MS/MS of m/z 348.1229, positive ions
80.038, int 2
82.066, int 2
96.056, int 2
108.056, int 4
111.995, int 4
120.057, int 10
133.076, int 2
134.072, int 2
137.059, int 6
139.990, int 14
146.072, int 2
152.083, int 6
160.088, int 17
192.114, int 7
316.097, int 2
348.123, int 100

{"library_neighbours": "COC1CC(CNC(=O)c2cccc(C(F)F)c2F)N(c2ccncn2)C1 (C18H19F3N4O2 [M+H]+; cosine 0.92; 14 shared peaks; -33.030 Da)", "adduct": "[M+H]+", "candidate_formulas": "C12H27FNO3PS2 (+0.6 ppm), C16H18ClN5O2 (+2.1 ppm), C14H19F6NS (+4.0 ppm), C19H14FN5O (-7.5 ppm), C11H16ClF2N9 (-8.4 ppm); 77 CHNOPSFCl formulas within 10 ppm", "formula": "C16H18ClN5O2", "name": "3-chloro-N-{[(2R,4R)-4-methoxy-1-(pyrimidin-4-yl)pyrrolidin-2-yl]methyl}pyridine-4-carboxamide", "smiles": "O(C)C1CC(CNC(=O)c2ccncc2Cl)N(c2ccncn2)C1", "instrument": "Bruker timsTOF Pro 2", "collision_energy": "20/40/60 eV combined", "ccs": "182.0"}
